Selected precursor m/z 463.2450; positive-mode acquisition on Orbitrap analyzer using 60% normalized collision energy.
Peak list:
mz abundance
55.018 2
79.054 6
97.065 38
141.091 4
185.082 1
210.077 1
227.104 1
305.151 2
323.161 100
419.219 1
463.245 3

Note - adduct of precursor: [M+H]+. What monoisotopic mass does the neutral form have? 462.2379. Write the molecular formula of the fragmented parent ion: C25H31N6O3+. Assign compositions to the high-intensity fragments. 323.161 C17H19N6O+; 141.091 C8H13O2+; 97.065 C6H9O+; 79.054 C6H7+. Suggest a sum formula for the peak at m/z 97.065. C6H9O+. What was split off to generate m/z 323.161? C8H12O2. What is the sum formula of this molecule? C25H30N6O3. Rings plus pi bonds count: 14. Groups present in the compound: aniline nitrogen; benzene ring; morpholine; pyrazole; pyrimidine. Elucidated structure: Nc1ccc(-c2nc(N3CC4CCC(C3)O4)c3cnn(C4CCC5(CC4)OCCO5)c3n2)cc1.
